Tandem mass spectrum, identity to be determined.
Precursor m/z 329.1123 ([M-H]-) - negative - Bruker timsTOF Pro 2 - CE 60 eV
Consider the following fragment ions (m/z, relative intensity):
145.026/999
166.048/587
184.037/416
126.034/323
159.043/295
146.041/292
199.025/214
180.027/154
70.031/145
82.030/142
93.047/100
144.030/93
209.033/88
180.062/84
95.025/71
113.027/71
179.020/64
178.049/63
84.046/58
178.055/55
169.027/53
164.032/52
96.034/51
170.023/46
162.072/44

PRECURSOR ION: C15H16F3N2O3-
FRAGMENTS: 184.037 C9H5F3N-, 166.048 C9H6F2N-, 159.043 C8H6F3-, 145.026 C7H4F3-, 126.034 C9H4N-
FORMULA: C15H17F3N2O3
RDBE: 7
GROUPS: carboxylic acid, lactam, tertiary amine, benzene ring, piperazine, trifluoromethyl
SMILES: O=C(O)CCN1CCN(Cc2ccc(C(F)(F)F)cc2)C(=O)C1
